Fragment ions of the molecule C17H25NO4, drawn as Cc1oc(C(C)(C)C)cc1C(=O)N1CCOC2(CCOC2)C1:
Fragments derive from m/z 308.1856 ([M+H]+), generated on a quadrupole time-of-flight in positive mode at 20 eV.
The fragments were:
ProductMz  Intensity
=====================
83.0502    14
126.0919   18
165.0918   100
170.0818   3
238.1434   3
252.1245   6
308.1866   91
Ion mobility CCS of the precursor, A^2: 178.9
